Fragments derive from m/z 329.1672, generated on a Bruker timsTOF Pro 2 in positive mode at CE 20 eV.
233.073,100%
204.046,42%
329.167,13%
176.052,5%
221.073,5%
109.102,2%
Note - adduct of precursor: [M+H]+
Based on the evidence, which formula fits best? C19H21FN2O2
Functional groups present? amide, benzene ring, aryl fluoride
Elucidated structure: CC1(C)CN(C(=O)Cc2coc(-c3ccc(F)cc3)n2)C1C1CC1
